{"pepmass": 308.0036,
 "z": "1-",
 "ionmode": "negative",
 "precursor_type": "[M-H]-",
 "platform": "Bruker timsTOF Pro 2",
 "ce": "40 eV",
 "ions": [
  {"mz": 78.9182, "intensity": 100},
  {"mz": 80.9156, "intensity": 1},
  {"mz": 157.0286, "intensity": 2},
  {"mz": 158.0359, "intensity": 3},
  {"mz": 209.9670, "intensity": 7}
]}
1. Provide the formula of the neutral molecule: C12H12BrN3O2
2. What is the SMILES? O=C(Nc1ncc2[nH]ccc2c1Br)C1CCCO1
3. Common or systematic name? (2R)-N-{4-bromo-1H-pyrrolo[2,3-c]pyridin-5-yl}oxolane-2-carboxamide
